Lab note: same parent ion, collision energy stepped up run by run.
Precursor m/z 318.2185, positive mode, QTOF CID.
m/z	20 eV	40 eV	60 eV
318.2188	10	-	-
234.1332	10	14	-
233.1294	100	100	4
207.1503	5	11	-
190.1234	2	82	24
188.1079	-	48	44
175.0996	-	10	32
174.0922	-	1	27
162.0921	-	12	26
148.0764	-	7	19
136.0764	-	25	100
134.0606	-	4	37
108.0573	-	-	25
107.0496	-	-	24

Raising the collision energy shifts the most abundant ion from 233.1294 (C13H17N2O2+) to 136.0764 (C8H10NO+).
How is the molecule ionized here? [M+H]+. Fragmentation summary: 233.1294 C13H17N2O2+; 207.1503 C12H19N2O+; 190.1234 C12H16NO+; 188.1079 C12H14NO+; 175.0996 C11H13NO+; 174.0922 C11H12NO+; 162.0921 C10H12NO+; 148.0764 C9H10NO+. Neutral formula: C18H27N3O2. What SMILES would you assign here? COc1cccc(N2CCC(CNC(=O)NC3CCCC3)C2)c1.
